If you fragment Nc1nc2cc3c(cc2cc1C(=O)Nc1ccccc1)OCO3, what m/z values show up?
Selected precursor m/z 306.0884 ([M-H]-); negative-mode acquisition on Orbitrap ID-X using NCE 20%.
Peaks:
41.9979 / 0.13
187.0500 / 0.12
213.0295 / 0.05
263.0814 / 0.05
288.0769 / 0.05
306.0869 / 1.00
